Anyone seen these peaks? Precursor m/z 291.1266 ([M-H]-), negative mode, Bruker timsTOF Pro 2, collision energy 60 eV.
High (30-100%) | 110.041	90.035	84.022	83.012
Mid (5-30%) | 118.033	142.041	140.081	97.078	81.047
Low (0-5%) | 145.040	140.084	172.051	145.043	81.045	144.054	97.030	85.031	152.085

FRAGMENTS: 110.041 C6H5FN-, 90.035 C6H4N-, 84.022 C2H2N3O-
FORMULA: C14H17FN4O2
RDBE: 8
SMILES: c1ccc(NC(=O)Cn2cnn(C(C)(C)C)c2=O)c(F)c1
